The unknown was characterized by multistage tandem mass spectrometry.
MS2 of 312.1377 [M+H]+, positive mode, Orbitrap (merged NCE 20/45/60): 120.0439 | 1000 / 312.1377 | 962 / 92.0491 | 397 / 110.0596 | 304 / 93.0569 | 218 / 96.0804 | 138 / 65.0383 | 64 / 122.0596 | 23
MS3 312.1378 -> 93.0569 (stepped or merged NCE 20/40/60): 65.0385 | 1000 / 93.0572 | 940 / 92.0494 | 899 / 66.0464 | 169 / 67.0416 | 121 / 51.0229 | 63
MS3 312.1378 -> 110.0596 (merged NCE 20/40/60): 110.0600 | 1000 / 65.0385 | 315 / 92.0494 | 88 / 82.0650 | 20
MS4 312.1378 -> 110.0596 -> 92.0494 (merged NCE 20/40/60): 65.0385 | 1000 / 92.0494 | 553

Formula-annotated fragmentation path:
C14H22N3O3S+ -(C8H15N2O3S)-> C6H7N+
C14H22N3O3S+ -(C8H14N2O2S)-> C6H8NO+ -(H2O)-> C6H6N+
1. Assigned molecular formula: C14H21N3O3S
2. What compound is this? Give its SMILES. c1ccc(C(=O)NCC2CCN(S(C)(=O)=O)CC2)c(C)n1
